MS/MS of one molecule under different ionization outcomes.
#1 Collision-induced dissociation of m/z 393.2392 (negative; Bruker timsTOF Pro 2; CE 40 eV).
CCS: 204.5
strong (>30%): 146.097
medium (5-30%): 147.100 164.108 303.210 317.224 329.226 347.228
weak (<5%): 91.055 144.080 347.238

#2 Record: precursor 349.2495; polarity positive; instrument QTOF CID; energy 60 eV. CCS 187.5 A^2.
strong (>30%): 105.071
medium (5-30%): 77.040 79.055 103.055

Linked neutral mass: 348.2410 from 393.2392 as [M+HCOO]-, 348.2422 from 349.2495 as [M+H]+
Q: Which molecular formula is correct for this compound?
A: C20H32N2O3
Q: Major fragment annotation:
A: from the [M+HCOO]- precursor, 329.226 C20H29N2O2-, 317.224 C19H29N2O2-, 303.210 C18H27N2O2-, 164.108 C10H14NO-, 146.097 C10H12N-
Q: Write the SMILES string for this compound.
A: Cc1ccc(CN(CCO)C(=O)NCC2CCOC2C(C)(C)C)cc1
Q: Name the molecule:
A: 3-{[(2S,3R)-2-tert-butyloxolan-3-yl]methyl}-1-(2-hydroxyethyl)-1-[(4-methylphenyl)methyl]urea
